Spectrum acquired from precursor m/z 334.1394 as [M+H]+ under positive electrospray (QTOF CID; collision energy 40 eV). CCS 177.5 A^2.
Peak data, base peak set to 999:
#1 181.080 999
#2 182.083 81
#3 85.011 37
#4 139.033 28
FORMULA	C17H20FN3OS
RDBE	9
SMILES	Cc1ccc(F)cc1C(=O)NCCc1csc(N2CCCC2)n1
